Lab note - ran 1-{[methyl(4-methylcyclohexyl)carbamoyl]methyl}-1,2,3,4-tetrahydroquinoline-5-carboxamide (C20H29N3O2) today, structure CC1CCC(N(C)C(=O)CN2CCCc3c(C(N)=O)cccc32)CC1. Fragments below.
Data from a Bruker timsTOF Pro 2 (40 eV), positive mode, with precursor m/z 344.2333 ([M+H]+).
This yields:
189.103	100
146.097	26
172.076	16
144.081	8
187.087	6
131.073	5
118.065	3
Ion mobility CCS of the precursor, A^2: 192.5
